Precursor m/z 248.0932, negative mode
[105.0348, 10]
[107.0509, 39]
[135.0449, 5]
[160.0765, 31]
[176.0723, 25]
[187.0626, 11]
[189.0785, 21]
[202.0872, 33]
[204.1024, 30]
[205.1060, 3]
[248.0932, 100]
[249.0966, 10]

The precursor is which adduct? [M-H]-. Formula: C13H15NO4. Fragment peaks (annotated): 204.1024 C12H14NO2-; 202.0872 C12H12NO2-; 189.0785 C11H11NO2-; 187.0626 C11H9NO2-; 176.0723 C10H10NO2-; 160.0765 C10H10NO-; 107.0509 C7H7O-; 105.0348 C7H5O-. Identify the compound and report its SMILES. COc1ccc(C(=O)N2CCCC2C(=O)O)cc1. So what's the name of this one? 1-(4-methoxybenzoyl)pyrrolidine-2-carboxylic acid. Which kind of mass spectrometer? Bruker timsTOF Pro 2. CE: 20 eV. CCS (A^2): 162.1.
